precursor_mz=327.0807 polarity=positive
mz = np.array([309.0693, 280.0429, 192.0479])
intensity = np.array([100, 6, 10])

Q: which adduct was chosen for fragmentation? [M+H]+
Which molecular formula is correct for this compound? C17H14N2O3S
Note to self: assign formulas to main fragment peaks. 309.0693 C17H13N2O2S+; 192.0479 C10H10NOS+
Mass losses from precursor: H2O (water) to 309.0693
Groups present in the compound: alcohol; benzene ring; furan; thiophene
Resolved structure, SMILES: OC(CNc1nc2ccccc2o1)c1ccc(-c2ccco2)s1
Instrument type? Orbitrap ID-X
Collision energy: NCE 20%
